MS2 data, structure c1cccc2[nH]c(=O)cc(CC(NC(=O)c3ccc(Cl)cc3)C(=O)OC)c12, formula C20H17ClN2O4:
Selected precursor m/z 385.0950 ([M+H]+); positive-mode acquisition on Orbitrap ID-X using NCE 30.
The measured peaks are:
strong (>30%): 138.994 [C7H4ClO+] 230.081 [C13H12NO3+]
medium (5-30%): 170.060 [C11H8NO+]
weak (<5%): 198.055 [C12H8NO2+] 385.095 [C20H18ClN2O4+]
